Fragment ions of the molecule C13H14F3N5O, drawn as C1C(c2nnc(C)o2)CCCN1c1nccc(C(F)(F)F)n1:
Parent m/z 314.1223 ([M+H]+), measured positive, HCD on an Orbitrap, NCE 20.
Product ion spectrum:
151.087   261 C8H11N2O+; 230.090   37 C10H11F3N3+; 272.112   27 C11H13F3N5+; 314.122   999 C13H15F3N5O+
